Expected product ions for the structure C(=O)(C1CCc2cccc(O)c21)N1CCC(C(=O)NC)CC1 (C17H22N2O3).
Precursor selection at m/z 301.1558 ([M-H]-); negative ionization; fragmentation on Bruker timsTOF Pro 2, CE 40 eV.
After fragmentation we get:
103.0553;6 <C8H7->
130.0430;29 <C9H6O->
131.0503;100 <C9H7O->
133.0664;16 <C9H9O->
159.0454;82 <C10H7O2->
176.0729;2 <C10H10NO2->
244.1368;5 <C15H18NO2->
Ion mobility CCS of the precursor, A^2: 182.0
